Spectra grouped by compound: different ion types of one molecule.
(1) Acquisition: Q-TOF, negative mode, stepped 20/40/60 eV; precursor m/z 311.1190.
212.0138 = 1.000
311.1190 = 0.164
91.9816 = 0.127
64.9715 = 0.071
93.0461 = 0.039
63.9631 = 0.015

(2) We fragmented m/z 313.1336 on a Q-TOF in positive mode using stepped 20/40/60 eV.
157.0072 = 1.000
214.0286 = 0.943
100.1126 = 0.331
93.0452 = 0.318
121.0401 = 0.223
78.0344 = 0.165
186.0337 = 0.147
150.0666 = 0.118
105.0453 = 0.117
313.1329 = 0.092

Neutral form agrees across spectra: 312.1263 from 311.1190 as [M-H]-, 312.1263 from 313.1336 as [M+H]+.
Q: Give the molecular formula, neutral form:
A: C13H20N4O3S
Q: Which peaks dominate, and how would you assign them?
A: from the [M+H]+ precursor, 214.0286 C7H8N3O3S+, 157.0072 C5H5N2O2S+, 121.0401 C6H5N2O+, 100.1126 C6H14N+, 93.0452 C5H5N2+
Q: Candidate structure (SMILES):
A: CC1CCCN(S(=O)(=O)NCC(=O)Nc2ccccn2)C1
Q: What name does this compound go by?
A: 2-{[(3-methylpiperidin-1-yl)sulfonyl]amino}-N-(pyridin-2-yl)acetamide
